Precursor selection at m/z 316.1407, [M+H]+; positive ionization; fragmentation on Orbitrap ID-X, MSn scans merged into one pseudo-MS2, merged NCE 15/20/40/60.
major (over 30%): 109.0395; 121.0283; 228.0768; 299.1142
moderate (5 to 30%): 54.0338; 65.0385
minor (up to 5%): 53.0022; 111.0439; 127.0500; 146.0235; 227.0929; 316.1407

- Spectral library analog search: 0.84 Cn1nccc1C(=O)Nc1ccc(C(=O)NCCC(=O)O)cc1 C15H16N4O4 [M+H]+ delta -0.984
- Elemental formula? C15H17N5O3
- What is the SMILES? Cn1nccc1C(=O)Nc1ccc(C(=O)NCCC(N)=O)cc1
